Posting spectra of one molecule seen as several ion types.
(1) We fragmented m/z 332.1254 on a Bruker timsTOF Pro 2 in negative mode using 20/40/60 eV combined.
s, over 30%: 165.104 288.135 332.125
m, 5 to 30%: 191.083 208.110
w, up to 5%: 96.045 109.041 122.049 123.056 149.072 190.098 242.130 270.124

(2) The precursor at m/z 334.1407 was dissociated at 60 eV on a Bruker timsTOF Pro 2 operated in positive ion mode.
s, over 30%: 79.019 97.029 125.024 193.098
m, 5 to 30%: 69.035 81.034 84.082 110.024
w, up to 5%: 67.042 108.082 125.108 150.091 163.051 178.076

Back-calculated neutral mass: 333.1327 from 332.1254 as [M-H]-, 333.1334 from 334.1407 as [M+H]+.
Formula: C16H19N3O5
Fragments: from the [M+H]+ precursor, 193.098 C10H13N2O2+, 125.024 C6H5O3+, 97.029 C5H5O2+, 81.034 C5H5O+, 79.019 C5H3O+
Smiles: Cc1nc(C(C)(C)C)[nH]c(=O)c1C(=O)NCc1ccc(C(=O)O)o1
